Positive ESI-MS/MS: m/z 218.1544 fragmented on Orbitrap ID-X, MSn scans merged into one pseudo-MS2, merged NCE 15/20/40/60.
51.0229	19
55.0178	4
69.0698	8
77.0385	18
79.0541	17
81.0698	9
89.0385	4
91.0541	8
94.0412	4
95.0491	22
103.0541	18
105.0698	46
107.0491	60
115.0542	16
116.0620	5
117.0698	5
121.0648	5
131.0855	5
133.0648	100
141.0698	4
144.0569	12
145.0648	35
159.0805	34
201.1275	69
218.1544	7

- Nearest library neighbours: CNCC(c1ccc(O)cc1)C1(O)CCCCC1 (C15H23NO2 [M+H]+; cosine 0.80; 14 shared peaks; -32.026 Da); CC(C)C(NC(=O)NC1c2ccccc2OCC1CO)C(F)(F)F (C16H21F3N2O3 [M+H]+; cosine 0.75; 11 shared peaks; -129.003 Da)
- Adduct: [M+H-H2O]+
- Possible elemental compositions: C7H21N7S (-1.0 ppm), C14H21NO2 (+2.0 ppm), C11H22FNO3 (-2.9 ppm)
- Proposed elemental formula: C14H21NO2
- Give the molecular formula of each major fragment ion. 201.1275 C14H17O+, 133.0648 C9H9O+, 107.0491 C7H7O+
- Can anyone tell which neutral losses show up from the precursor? H3N (ammonia) to 201.1275
- Which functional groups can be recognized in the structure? phenol; alcohol; primary amine; benzene ring
- Can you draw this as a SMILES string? NCC(c1ccc(O)cc1)C1(O)CCCCC1
